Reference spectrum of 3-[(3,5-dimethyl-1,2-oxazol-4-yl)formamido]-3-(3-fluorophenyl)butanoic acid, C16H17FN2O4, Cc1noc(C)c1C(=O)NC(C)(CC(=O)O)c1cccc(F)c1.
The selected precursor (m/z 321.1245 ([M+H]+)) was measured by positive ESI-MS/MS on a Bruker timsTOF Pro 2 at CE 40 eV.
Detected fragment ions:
mz = np.array([82.029, 96.044, 109.045, 115.055, 124.040, 135.062, 138.072, 139.056, 141.066, 163.056])
ab = np.array([30, 2, 3, 9, 30, 34, 2, 100, 62, 8])
